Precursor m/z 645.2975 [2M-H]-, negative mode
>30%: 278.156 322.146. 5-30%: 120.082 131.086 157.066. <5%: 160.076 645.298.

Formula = C20H21NO3
Precursor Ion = C40H41N2O6-
Groups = carboxylic acid; amide; benzene ring
Smiles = CC(C(=O)O)c1cccc(NC(=O)Cc2ccc3c(c2)CCC3)c1
Name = 2-{3-[2-(2,3-dihydro-1H-inden-5-yl)acetamido]phenyl}propanoic acid
Instrument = Bruker timsTOF Pro 2
Collision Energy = 20/40/60 eV combined
Ccs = 240.1
